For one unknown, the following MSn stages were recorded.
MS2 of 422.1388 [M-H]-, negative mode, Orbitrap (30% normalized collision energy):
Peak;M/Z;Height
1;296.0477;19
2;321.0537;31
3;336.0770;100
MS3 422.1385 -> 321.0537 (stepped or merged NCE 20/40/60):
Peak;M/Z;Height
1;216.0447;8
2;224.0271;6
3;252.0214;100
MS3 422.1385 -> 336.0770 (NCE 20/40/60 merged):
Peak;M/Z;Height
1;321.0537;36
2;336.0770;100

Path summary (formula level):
C22H21ClN5O2- -(C5H11NO)-> C17H10ClN4O-
FORMULA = C22H22ClN5O2
SMILES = CCNC(=O)CC1N=C(c2ccc(Cl)cc2)c2cc(OC)ccc2-n2c(C)nnc21
